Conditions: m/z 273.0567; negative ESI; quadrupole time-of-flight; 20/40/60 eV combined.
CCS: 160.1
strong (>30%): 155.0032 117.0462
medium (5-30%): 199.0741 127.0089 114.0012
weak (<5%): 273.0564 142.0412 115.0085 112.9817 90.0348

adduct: [M-H]-
formula: C11H10N6OS
rdbe: 10
smiles: N#Cc1ccc(NC(=O)CSc2nnc(N)[nH]2)cc1
